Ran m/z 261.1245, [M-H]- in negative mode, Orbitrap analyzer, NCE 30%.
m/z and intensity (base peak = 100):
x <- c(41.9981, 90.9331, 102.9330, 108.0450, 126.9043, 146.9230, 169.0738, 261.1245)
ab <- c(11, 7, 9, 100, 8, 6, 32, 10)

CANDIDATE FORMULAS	C14H18N2O3 (+0.1 ppm), C12H20F2N2S (+1.0 ppm), C7H18N8OS (-2.5 ppm), C9H19ClN6O (+3.4 ppm); 6 CHNOPSFCl formulas within 5 ppm
FORMULA	C14H18N2O3
FRAGMENTS	169.0738 C8H11NO3-, 108.0450 C6H6NO-, 41.9981 CNO-
DIAGNOSTIC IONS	41.9981 = cyanate
SMILES	O=C(NOCc1cccnc1)C12CCCC1OCC2
